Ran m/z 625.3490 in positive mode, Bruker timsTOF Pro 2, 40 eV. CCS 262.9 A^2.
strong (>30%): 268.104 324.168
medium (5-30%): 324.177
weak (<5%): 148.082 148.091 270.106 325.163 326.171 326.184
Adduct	[2M+Na]+
Formula	C17H23N3O2
Fragments	324.168 C17H23N3NaO2+
Smiles	CN(Cc1nccn1C)C(=O)c1ccc(OC(C)(C)C)cc1
